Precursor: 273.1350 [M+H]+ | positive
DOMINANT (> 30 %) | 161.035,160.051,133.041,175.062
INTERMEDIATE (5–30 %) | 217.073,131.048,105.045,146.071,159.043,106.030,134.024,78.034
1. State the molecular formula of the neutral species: C14H16N4O2
2. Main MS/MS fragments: 217.073 C10H9N4O2+, 175.062 C8H7N4O+, 133.041 C7H5N2O+
3. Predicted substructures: pyridine
4. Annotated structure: Cc1noc2ncc(-c3nnc(CC(C)(C)C)o3)cc12
5. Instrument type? Bruker timsTOF Pro 2
6. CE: 40 eV
7. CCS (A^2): 168.3
